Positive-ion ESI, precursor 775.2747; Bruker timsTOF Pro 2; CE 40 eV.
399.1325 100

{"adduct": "[2M+Na]+", "formula": "C22H20N2O4"}
